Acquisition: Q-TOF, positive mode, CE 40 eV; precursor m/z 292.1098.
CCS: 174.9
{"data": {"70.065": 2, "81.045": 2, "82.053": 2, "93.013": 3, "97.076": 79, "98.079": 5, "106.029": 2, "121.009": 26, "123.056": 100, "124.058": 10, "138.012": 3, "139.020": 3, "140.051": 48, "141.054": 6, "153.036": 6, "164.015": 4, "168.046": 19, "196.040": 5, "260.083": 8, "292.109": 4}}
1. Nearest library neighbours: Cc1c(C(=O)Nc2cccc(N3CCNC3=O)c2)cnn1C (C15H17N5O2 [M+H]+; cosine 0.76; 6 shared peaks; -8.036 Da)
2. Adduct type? [M+H]+
3. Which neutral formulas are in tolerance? C7H20ClFN5O2P (-0.7 ppm), C14H14FN3O3 (+2.1 ppm), C12H19FNO4P (-3.6 ppm), C10H13N9S (+3.6 ppm), C10H18F4NO2P (+4.8 ppm); 36 CHNOPSFCl formulas within 10 ppm
4. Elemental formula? C14H14FN3O3
5. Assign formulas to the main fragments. 140.051 C7H7FNO+, 123.056 C6H7N2O+, 97.076 C5H9N2+
6. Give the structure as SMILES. COC(=O)c1ccc(NC(=O)c2cc(C)nn2C)cc1F
